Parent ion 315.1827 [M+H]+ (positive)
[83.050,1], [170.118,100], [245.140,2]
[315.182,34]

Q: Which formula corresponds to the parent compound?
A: C17H22N4O2
Q: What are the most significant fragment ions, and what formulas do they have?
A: 170.118 C9H16NO2+
Q: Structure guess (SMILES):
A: N1(Cc2ncnn2-c2ccccc2)CC(C)OC2(CCOC2)C1
Q: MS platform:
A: Bruker timsTOF Pro 2
Q: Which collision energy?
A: 20 eV
Q: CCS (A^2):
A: 178.3
